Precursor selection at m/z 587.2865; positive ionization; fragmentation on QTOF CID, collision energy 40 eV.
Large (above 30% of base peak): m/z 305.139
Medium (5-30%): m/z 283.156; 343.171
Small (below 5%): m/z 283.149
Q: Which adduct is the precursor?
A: [2M+Na]+
Q: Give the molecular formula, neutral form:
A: C16H18N4O
